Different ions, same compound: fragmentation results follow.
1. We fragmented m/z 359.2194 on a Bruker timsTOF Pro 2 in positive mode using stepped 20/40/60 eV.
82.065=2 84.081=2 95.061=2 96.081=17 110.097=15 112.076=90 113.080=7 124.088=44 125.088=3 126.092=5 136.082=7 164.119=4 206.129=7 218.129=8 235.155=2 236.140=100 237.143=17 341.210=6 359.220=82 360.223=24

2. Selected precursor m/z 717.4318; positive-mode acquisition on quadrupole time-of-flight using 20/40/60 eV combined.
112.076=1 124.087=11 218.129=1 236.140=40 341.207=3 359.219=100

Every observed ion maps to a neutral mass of 358.2121 from 359.2194 as [M+H]+, 358.2123 from 717.4318 as [2M+H]+.
{"formula": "C18H26N6O2", "fragments": "from the [2M+H]+ precursor, 359.219 C18H27N6O2+, 236.140 C12H18N3O2+, 124.087 C6H10N3+", "smiles": "OC1(Cc2nc(C3CC3)no2)CCCN(Cc2nnc3n2CCCC3)C1"}
